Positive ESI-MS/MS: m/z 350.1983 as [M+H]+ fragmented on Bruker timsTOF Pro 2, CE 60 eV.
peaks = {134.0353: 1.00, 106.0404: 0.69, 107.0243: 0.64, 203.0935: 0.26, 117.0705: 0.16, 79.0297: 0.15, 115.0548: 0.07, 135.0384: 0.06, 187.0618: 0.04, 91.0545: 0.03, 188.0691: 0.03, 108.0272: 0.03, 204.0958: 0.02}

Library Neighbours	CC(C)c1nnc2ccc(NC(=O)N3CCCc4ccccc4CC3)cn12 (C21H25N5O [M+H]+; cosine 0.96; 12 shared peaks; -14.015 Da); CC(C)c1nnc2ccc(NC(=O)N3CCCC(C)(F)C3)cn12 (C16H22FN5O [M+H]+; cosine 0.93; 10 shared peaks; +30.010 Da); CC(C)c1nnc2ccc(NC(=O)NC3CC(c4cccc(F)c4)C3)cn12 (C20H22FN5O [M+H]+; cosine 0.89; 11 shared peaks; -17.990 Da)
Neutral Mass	349.1903
Candidate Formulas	C9H26ClF2N9O (-1.9 ppm), C20H23N5O (+2.2 ppm), C16H28FNO6 (+2.7 ppm), C20H28FNOS (+9.9 ppm); 29 CHNOPSFCl formulas within 10 ppm
Formula	C20H23N5O
Fragments	203.0935 C10H11N4O+; 187.0618 C9H7N4O+; 117.0705 C9H9+; 115.0548 C9H7+; 79.0297 C4H3N2+
Rdbe	12
Groups	urea; benzene ring; pyridine
Smiles	c1cccc2c1C(N(C)C(=O)Nc1ccc3nnc(C(C)C)n3c1)CC2
Name	1-(2,3-dihydro-1H-inden-1-yl)-1-methyl-3-[3-(propan-2-yl)-[1,2,4]triazolo[4,3-a]pyridin-6-yl]urea
